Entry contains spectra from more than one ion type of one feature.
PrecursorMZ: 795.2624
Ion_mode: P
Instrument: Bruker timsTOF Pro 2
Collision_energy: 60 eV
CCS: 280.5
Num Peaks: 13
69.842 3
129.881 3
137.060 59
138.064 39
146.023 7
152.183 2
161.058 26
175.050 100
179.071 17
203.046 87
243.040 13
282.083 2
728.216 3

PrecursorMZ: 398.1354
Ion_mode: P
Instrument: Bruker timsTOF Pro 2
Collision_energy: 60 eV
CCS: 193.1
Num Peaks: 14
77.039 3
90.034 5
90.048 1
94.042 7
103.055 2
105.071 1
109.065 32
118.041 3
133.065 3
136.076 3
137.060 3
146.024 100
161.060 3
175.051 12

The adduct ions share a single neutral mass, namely 397.1276 from 795.2624 as [2M+H]+, 397.1281 from 398.1354 as [M+H]+.
Formula: C20H19N3O6
Fragments: from the [2M+H]+ precursor, 203.046 C10H7N2O3+; 179.071 C10H11O3+; 175.050 C9H7N2O2+; 146.023 C8H4NO2+; 137.060 C8H9O2+
Smiles: COc1cccc(C(CC(=O)O)NC(=O)Cn2c(=O)[nH]c3ccccc3c2=O)c1
